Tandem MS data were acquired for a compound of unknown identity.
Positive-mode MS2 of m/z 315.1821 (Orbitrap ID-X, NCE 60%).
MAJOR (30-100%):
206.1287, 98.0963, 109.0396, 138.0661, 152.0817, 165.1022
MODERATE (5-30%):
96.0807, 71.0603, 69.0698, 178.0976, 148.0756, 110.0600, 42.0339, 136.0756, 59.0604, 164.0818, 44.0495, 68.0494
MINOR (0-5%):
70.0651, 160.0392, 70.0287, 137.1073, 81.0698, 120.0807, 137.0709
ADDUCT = [M+H]+
FORMULA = C17H22N4O2
SMILES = Cc1cccnc1OCC1CCN(c2cc(=O)n(C)cn2)CC1
